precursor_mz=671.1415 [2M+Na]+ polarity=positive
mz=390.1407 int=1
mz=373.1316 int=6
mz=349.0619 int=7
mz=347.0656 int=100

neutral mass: 324.0755
formula: C12H15F3N2O3S
instrument: Bruker timsTOF Pro 2
collision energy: 20/40/60 eV combined
ccs: 248.2
